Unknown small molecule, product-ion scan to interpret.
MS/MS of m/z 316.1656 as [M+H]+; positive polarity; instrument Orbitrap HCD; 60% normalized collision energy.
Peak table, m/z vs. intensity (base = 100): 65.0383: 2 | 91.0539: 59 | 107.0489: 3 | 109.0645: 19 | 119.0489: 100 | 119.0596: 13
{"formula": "C17H21N3O3", "groups": "amide; imide; urea; benzene ring; piperidine", "smiles": "Cc1ccccc1C(=O)N1CCC2(CC1)C(=O)N(C)C(=O)N2C"}
